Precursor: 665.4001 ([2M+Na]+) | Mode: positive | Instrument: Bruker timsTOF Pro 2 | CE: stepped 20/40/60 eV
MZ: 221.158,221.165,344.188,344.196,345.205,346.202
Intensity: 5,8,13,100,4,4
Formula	C17H27N3O3
Smiles	CC1CN(CC2CCCN2C(=O)NCc2ccco2)CC(C)O1
